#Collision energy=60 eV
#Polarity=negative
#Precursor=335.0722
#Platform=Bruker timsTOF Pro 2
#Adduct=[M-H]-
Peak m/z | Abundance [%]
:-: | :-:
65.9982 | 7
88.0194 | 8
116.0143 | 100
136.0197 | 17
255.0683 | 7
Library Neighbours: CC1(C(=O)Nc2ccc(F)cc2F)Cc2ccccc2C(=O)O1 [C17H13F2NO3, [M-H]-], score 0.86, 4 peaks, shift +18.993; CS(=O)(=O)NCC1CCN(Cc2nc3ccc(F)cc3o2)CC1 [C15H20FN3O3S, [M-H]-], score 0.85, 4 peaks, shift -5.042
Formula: C15H14ClFN4O2
Smiles: CC(C)c1ncc(Cl)c(C(=O)Nc2ccc(C(N)=O)c(F)c2)n1
